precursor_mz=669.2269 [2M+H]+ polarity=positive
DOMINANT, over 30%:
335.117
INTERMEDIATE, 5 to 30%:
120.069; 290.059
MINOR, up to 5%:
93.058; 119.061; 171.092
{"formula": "C15H18N4O3S", "fragments": "290.059 C13H12N3O3S+; 120.069 C7H8N2+", "smiles": "c1c(S(=O)(=O)N2CCc3ccncc32)cc(C(=O)N(C)C)n1C", "name": "N,N,1-trimethyl-4-{1H,2H,3H-pyrrolo[2,3-c]pyridine-1-sulfonyl}-1H-pyrrole-2-carboxamide", "instrument": "Bruker timsTOF Pro 2", "collision_energy": "stepped 20/40/60 eV", "ccs": "240.4"}
